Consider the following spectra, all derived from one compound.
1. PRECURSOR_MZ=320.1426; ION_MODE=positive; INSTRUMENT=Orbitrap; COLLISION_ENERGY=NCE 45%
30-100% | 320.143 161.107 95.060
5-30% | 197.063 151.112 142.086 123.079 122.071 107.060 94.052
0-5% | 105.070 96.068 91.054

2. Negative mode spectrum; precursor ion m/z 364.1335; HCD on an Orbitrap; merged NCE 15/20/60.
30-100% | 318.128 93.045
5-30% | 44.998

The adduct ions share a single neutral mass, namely 319.1353 from 320.1426 as [M+H]+; 319.1353 from 364.1335 as [M+HCOO]-.
Neutral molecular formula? C16H21N3O2S. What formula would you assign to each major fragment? from the [M+H]+ precursor, 197.063 C10H13O2S+; 122.071 C6H8N3+; 107.060 C6H7N2+; 95.060 C5H7N2+; 94.052 C5H6N2+. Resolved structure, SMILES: CC(C)(C)c1ccc(S(=O)(=O)N2CCc3nc[nH]c3C2)cc1.
